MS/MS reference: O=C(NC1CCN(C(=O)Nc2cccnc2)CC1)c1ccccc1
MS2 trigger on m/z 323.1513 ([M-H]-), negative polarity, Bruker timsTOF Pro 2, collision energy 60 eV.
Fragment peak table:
mz[70.0295]=16.8 [C3H4NO-]
mz[77.0400]=100.0 [C6H5-]
mz[119.0509]=3.3 [C8H7O-]
mz[120.0456]=40.0 [C7H6NO-]
mz[125.0724]=2.4 [C6H9N2O-]
mz[146.0612]=49.2 [C9H8NO-]
mz[160.0755]=3.4 [C10H10NO-]
mz[172.0765]=3.0 [C11H10NO-]
mz[203.1179]=36.3 [C12H15N2O-]
